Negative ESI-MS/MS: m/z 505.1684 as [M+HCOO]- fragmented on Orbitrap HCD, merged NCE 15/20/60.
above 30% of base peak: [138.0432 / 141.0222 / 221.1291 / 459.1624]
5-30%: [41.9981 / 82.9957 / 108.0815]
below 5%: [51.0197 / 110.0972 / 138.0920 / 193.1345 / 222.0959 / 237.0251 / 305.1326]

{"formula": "C23H29ClN4O2S", "precursor_ion": "C24H30ClN4O4S-", "diagnostic_ions": "41.9981 = cyanate", "smiles": "Cc1ncc(Cl)cc1NCc1ccc(C(=O)NC(CC2CCCC2)C(=O)NC2CC2)s1"}
